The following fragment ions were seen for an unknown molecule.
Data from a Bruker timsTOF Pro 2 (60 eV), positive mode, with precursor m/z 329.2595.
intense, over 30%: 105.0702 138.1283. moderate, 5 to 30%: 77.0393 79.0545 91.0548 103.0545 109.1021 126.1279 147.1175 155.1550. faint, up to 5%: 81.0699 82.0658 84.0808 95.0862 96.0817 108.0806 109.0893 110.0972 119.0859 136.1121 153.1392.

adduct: [M+H]+
formula: C21H32N2O
groups: amide; secondary amine; benzene ring; piperidine; pyrrolidine
smiles: CC(C)Cc1ccc(CC(=O)N2CCC(C3CCNC3)CC2)cc1
